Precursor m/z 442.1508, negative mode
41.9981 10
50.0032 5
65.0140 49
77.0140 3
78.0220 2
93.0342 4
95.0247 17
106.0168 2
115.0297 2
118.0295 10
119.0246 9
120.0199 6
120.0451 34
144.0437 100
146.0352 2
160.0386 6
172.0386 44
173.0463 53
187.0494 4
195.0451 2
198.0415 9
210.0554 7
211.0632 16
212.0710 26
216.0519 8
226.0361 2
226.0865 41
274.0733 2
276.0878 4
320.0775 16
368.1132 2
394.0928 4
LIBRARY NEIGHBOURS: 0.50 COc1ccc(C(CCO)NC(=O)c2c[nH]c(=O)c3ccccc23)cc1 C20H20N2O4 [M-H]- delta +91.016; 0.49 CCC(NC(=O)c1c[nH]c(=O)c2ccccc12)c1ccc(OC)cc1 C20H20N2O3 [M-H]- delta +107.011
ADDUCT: [M-H]-
NEUTRAL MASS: 443.1594
CANDIDATE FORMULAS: C11H28F2N5O9P (-2.7 ppm), C24H21N5O4 (-2.9 ppm), C21H31Cl2N3OS (+3.6 ppm), C18H35Cl2N3OS2 (-4.0 ppm), C11H29Cl2F2N9OS (+4.5 ppm); 98 CHNOPSFCl formulas within 5 ppm
FORMULA: C24H21N5O4
FRAGMENTS: 320.0775 C16H10N5O3-; 226.0865 C14H12NO2-; 173.0463 C8H5N4O-; 172.0386 C8H4N4O-; 144.0437 C7H4N4-; 95.0247 C4H3N2O-; 65.0140 C3HN2-; 41.9981 CNO-
CLASS: Benzenoids > Benzene and substituted derivatives > Diphenylmethanes
SMILES: COc1ccc(C(NC(=O)c2cnc(-c3cccnn3)[nH]c2=O)c2ccc(OC)cc2)cc1
INSTRUMENT: Orbitrap ID-X
COLLISION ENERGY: NCE 60%
